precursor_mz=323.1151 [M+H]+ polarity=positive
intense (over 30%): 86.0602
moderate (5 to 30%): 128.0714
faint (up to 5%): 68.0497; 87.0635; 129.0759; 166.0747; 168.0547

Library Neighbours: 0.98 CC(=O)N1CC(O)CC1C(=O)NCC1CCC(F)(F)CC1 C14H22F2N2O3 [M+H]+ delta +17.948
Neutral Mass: 322.1084
Formula: C16H19ClN2O3
Smiles: CC(=O)N1CC(O)CC1C(=O)NC1(c2cccc(Cl)c2)CC1
Instrument: Bruker timsTOF Pro 2
Collision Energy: 40 eV
Ccs: 172.2
